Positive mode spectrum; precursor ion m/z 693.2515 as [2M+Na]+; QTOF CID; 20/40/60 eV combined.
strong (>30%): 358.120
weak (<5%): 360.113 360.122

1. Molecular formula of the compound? C16H21N3O3S
